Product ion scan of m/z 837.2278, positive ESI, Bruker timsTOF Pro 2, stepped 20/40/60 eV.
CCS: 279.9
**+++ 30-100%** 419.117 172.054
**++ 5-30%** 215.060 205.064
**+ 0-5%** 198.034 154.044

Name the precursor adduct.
[2M+H]+
Predicted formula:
C17H18F4N4O2S
Assign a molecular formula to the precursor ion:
C34H37F8N8O4S2+
Exercise: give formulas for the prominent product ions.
172.054 C6H10N3OS+
Anyone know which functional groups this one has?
urea, benzene ring, trifluoromethyl, aryl fluoride
Compound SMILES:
CC(C)(NC(=O)Nc1nnc(C2CCCO2)s1)c1ccc(F)c(C(F)(F)F)c1
Best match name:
1-{2-[4-fluoro-3-(trifluoromethyl)phenyl]propan-2-yl}-3-[5-(oxolan-2-yl)-1,3,4-thiadiazol-2-yl]urea
